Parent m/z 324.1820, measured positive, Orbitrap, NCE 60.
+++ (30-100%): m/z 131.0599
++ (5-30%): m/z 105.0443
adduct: [M+H]+
candidate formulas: C18H21N5O (+0.4 ppm), C10H23ClFN9 (-0.5 ppm), C15H30FNOS2 (-1.7 ppm), C10H25N7O3S (+2.4 ppm), C13H21F4N5 (+4.4 ppm); 11 CHNOPSFCl formulas within 5 ppm
formula: C18H21N5O
groups: tertiary amine; pyridine; piperidine; imidazole
smiles: c1ccn2cc(CN3CCC(COc4cnccn4)CC3)nc2c1
